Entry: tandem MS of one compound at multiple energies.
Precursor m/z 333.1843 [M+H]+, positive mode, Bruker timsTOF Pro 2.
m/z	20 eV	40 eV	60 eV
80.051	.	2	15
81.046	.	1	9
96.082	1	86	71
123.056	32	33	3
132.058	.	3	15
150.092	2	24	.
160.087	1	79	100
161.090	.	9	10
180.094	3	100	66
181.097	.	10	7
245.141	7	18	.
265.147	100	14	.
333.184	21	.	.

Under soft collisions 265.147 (C13H18FN4O+) leads; under hard collisions 160.087 (C9H10N3+) leads.
Formula: C16H21FN6O
Smiles: CN(CC1CC(F)CN1c1cccnn1)C(=O)CCn1cccn1
Name: N-{[(2S,4S)-4-fluoro-1-(pyridazin-3-yl)pyrrolidin-2-yl]methyl}-N-methyl-3-(1H-pyrazol-1-yl)propanamide
